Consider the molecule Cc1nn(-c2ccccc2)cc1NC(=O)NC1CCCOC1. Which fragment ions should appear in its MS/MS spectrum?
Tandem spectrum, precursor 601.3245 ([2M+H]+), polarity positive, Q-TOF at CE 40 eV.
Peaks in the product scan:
102.0923 / 0.057
174.1043 / 0.020
200.0825 / 0.194
301.1668 / 1.000
